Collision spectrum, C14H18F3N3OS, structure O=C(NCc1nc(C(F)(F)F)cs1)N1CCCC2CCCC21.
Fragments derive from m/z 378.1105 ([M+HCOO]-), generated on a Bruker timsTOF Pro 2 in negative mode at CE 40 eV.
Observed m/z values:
m/z | norm. int. [%]
151.9792 | 100
131.9718 | 25
81.9756 | 15
332.1035 | 2
